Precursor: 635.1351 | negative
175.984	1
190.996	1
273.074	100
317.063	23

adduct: [2M-H]-
neutral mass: 318.0708
formula: C12H18N2O4S2
groups: carboxylic acid, sulfonamide, pyrrolidine, thiazole
smiles: s1c(C)nc(C)c1S(=O)(=O)N1CCC(C(=O)O)C1CC
instrument: Bruker timsTOF Pro 2
collision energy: 40 eV
ccs: 229.3
